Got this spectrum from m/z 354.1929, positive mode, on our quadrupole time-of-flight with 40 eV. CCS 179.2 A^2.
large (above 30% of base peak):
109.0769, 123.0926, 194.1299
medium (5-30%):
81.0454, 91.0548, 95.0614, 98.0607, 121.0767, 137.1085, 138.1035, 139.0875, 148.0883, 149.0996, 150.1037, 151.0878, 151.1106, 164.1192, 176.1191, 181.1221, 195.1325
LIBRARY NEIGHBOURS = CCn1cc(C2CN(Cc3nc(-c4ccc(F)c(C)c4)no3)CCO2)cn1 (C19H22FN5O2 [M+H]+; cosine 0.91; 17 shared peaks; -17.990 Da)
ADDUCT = [M+H]+
CANDIDATE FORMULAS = C16H32FNO2S2 (-0.6 ppm), C19H23N5O2 (+1.3 ppm), C19H31NOS2 (+2.6 ppm), C14H24ClN9 (+3.7 ppm), C17H33Cl2NO2 (-9.1 ppm); 34 CHNOPSFCl formulas within 10 ppm
FORMULA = C19H23N5O2
PRECURSOR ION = C19H24N5O2+
FRAGMENTS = 194.1299 C10H16N3O+, 150.1037 C8H12N3+, 123.0926 C7H11N2+, 109.0769 C6H9N2+, 91.0548 C7H7+
NAME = 4-[(3-benzyl-1,2,4-oxadiazol-5-yl)methyl]-2-(1-ethyl-1H-pyrazol-4-yl)morpholine
SMILES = CCn1cc(C2CN(Cc3nc(Cc4ccccc4)no3)CCO2)cn1
